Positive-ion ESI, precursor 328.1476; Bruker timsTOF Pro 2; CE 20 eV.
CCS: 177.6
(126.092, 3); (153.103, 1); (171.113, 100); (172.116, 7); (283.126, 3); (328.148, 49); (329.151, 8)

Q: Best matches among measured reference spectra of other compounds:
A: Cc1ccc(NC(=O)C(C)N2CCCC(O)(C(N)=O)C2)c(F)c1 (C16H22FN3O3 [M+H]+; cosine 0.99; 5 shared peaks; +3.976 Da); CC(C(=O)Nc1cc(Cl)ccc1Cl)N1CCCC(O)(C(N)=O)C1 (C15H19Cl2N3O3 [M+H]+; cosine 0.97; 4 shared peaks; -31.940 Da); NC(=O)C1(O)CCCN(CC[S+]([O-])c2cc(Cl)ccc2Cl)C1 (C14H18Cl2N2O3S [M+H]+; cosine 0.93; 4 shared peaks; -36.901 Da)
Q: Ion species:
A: [M+H]+
Q: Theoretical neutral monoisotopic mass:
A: 327.1394
Q: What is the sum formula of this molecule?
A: C15H19F2N3O3
Q: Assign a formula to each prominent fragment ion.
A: 283.126 C14H17F2N2O2+; 171.113 C8H15N2O2+; 126.092 C7H12NO+
Q: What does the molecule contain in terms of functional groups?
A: amide; alcohol; tertiary amine; benzene ring; piperidine; aryl fluoride
Q: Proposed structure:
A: CC(C(=O)Nc1cc(F)ccc1F)N1CCCC(O)(C(N)=O)C1
